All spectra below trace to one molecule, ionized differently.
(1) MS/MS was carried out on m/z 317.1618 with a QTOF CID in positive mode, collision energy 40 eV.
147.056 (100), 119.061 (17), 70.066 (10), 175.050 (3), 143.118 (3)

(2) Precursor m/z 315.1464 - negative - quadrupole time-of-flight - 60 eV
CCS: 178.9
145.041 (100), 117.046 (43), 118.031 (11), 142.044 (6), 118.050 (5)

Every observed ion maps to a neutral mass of 316.1545 from 317.1618 as [M+H]+, 316.1537 from 315.1464 as [M-H]-.
1. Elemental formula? C16H20N4O3
2. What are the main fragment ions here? from the [M-H]- precursor, 145.041 C8H5N2O-; 118.031 C7H4NO-; 117.046 C7H5N2-
3. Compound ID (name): N,N-dimethyl-1-[2-(2-oxo-2,3-dihydro-1H-1,3-benzodiazol-1-yl)acetyl]pyrrolidine-2-carboxamide
4. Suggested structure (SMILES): CN(C)C(=O)C1CCCN1C(=O)Cn1c(=O)[nH]c2ccccc21
